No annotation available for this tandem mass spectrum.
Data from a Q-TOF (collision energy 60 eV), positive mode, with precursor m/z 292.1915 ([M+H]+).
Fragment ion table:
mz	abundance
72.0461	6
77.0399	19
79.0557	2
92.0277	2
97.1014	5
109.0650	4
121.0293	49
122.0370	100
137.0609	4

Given [M+H]+, one obtains M = 292.1915 - 1.0073 = 291.1842 Da.
Formula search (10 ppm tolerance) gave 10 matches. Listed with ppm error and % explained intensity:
C17H25NO3 +2.7 ppm, 84%
C12H26ClN5O +5.6 ppm, 82%
C11H26N5O2P +6.2 ppm, 68%
C10H22FN7O2 +8.0 ppm, 69%
Scoring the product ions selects C17H25NO3 (mass error +2.7 ppm, RDBE 6).
Consistent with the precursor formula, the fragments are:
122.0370 C7H6O2+, loss of C10H20NO
121.0293 C7H5O2+, loss of C10H21NO
97.1014 C7H13+, loss of C10H13NO3
77.0399 C6H5+, loss of C11H21NO3; phenyl
72.0461 C3H6NO+, loss of C14H20O2
Assigned: 3-(2-methoxyphenoxy)-N-(2-methylcyclohexyl)propanamide / C17H25NO3 / C(CC(=O)NC1CCCCC1C)Oc1ccccc1OC
The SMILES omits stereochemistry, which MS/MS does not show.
